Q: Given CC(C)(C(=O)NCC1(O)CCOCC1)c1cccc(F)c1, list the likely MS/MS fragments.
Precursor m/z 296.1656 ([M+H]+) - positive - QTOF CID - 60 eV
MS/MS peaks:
83.0292/6
97.0449/2 [C6H6F+]
109.0449/100 [C7H6F+]
137.0759/7 [C9H10F+]
